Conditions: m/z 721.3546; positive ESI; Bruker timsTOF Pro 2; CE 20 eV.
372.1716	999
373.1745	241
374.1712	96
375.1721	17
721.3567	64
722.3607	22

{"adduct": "[2M+Na]+", "neutral_mass": "349.1824", "formula": "C18H27N3O2S", "fragments": "372.1716 C18H27N3NaO2S+"}
